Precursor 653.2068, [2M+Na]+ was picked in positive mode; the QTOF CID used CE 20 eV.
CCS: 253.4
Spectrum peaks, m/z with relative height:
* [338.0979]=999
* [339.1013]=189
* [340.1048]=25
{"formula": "C15H16F3NO3"}
